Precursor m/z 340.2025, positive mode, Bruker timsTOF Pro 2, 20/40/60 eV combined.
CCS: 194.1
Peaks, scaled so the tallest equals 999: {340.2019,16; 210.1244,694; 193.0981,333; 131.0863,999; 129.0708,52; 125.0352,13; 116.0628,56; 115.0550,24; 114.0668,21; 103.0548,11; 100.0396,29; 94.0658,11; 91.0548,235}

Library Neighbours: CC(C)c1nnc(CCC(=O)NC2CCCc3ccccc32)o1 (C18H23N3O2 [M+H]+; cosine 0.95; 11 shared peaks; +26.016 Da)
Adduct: [M+H]+
Formula: C20H25N3O2
Fragments: 210.1244 C10H16N3O2+, 193.0981 C10H13N2O2+, 131.0863 C10H11+, 116.0628 C9H8+, 91.0548 C7H7+
Smiles: O=C(CCc1nnc(C2CCCC2)o1)NC1CCCc2ccccc21
Name: 3-(5-cyclopentyl-1,3,4-oxadiazol-2-yl)-N-[(1R)-1,2,3,4-tetrahydronaphthalen-1-yl]propanamide
